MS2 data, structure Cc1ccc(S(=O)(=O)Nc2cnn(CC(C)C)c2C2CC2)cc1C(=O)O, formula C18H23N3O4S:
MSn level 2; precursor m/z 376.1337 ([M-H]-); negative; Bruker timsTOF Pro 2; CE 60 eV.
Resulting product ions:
tall (over 30%): 91.0550 [C7H7-], 121.0639 [C8H9O-], 155.0160 [C7H7O2S-] | medium (5 to 30%): 63.9611 [O2S-], 106.0408, 120.0555 [C6H6N3-], 122.0716 [C6H8N3-], 178.1342 [C10H16N3-]
